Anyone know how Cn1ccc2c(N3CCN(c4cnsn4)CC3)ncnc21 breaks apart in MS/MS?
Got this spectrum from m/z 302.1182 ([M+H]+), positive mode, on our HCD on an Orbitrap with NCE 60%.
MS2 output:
44.0493 Th / 20
62.0181 Th / 6
69.0443 Th / 6
107.0600 Th / 8
111.9960 Th / 3
128.0274 Th / 17
132.0553 Th / 25
148.0868 Th / 4
150.0659 Th / 4
173.0822 Th / 5
175.0978 Th / 100
201.1135 Th / 8
